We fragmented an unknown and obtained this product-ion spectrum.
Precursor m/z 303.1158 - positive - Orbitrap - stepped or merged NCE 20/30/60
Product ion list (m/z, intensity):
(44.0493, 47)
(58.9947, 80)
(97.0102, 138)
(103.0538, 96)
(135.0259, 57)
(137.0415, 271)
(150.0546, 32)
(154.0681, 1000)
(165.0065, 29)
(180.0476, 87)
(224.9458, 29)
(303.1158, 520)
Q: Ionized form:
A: [M+H]+
Q: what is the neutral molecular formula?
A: C16H18N2O2S
Q: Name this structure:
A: N-(3-methoxyphenyl)-3-(thiophen-2-yl)pyrrolidine-1-carboxamide
Q: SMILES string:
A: COc1cccc(NC(=O)N2CCC(c3cccs3)C2)c1
